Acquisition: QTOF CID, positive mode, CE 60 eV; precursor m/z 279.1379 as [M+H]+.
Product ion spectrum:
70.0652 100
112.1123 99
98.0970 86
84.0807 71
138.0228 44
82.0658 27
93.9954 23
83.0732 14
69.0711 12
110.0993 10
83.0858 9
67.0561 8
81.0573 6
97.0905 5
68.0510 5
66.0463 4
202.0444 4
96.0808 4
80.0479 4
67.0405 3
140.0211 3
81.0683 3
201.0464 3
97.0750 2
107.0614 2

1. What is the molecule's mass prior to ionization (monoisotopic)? 278.1300
2. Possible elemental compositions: C9H16F2N6O2 (+1.2 ppm), C11H22N2O4S (+2.1 ppm), C13H24Cl2N2 (-3.7 ppm), C12H15FN6O (+5.3 ppm), C12H23FN2S2 (+7.0 ppm); 22 CHNOPSFCl formulas within 10 ppm
3. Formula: C11H22N2O4S
4. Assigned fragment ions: 112.1123 C7H14N+; 98.0970 C6H12N+; 70.0652 C4H8N+
5. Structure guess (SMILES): CCC1CCN(S(=O)(=O)N(C)C(C)C(=O)O)CC1
